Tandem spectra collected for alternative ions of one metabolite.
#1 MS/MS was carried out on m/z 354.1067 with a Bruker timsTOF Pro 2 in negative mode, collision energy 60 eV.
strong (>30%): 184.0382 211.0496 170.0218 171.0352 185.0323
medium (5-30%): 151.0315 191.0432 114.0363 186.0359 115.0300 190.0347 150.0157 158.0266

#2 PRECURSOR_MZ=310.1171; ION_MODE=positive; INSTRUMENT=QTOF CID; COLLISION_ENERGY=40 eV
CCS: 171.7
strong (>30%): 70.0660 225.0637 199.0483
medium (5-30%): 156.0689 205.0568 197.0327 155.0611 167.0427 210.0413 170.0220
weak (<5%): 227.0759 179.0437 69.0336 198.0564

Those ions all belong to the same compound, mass 309.1085 from 354.1067 as [M+HCOO]-, 309.1098 from 310.1171 as [M+H]+.
1. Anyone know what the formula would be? C15H14F3N3O
2. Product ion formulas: from the [M+H]+ precursor, 225.0637 C11H8F3N2+; 205.0568 C11H7F2N2+; 199.0483 C9H6F3N2+; 197.0327 C9H4F3N2+; 70.0660 C4H8N+
3. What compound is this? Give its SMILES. N#Cc1ccc(NC2CCN(C3CC3)C2=O)cc1C(F)(F)F
4. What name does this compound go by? 4-[(1-cyclopropyl-2-oxopyrrolidin-3-yl)amino]-2-(trifluoromethyl)benzonitrile
